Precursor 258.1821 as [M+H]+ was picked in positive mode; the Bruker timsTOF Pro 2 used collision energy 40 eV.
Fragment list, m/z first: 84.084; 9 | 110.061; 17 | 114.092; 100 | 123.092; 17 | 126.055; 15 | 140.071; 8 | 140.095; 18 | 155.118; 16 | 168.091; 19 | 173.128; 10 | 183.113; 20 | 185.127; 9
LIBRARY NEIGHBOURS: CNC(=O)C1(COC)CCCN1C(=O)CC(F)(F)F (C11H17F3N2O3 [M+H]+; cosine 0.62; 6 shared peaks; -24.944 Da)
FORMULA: C12H23N3O3
PRECURSOR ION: C12H24N3O3+
SMILES: CNC(=O)C1(COC)CCCN1C(=O)CN(C)C
